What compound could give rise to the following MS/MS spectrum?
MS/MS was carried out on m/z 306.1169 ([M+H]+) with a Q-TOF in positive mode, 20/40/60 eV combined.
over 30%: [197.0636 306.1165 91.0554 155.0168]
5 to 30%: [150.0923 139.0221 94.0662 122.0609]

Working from [M+H]+: M = 306.1169 - 1.0073 = 305.1096 Da.
formula_candidates=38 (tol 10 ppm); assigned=C16H19NO3S; error=+3.5 ppm; rdbe=8
Fragment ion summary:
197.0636 C10H13O2S+, loss of C6H7NO
155.0168 C7H7O2S+, loss of C9H13NO
150.0923 C9H12NO+, loss of C7H8O2S
139.0221 C7H7OS+, loss of C9H13NO2
122.0609 C7H8NO+, loss of C9H12O2S
94.0662 C6H8N+, loss of C10H12O3S
91.0554 C7H7+, loss of C9H13NO3S
Matched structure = 4-methyl-1-[3-(4-methylbenzenesulfonyl)propyl]-1,2-dihydropyridin-2-one, C16H19NO3S, Cc1ccc(S(=O)(=O)CCCn2ccc(C)cc2=O)cc1
